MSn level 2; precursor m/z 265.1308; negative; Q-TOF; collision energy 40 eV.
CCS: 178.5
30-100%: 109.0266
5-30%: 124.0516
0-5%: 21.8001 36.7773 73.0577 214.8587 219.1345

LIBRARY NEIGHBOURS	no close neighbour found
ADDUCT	[M-H]-
NEUTRAL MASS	266.1379
CANDIDATE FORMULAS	C12H18N4O3 (+0.7 ppm), C10H23N2O4P (-5.5 ppm), C10H15FN8 (-8.6 ppm); 12 CHNOPSFCl formulas within 10 ppm
FORMULA	C12H18N4O3
FRAGMENTS	124.0516 C5H6N3O-
SMILES	COc1cc(NC(=O)NCC2(C)CCOC2)ncn1
